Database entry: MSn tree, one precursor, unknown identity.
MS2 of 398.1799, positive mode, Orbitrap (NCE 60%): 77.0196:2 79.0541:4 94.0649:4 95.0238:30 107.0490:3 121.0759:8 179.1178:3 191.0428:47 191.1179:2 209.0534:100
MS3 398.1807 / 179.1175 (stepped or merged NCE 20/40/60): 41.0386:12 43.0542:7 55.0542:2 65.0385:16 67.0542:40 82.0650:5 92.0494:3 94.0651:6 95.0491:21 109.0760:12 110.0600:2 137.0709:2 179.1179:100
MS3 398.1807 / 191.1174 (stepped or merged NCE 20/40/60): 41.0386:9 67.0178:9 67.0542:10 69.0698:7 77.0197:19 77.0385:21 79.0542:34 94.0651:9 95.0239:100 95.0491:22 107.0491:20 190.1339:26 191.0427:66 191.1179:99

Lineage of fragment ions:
C18H23F3N5O2+, minus C8H8F3N3O gives C10H15N2O+
C18H23F3N5O2+, minus C7H8F3N3O gives C11H15N2O+
Precursor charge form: [M+H]+
From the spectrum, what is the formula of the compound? C18H22F3N5O2
Proposed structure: CC(C)c1nnc(C23CCC2CCN3C(=O)c2ccn(CCC(F)(F)F)n2)o1
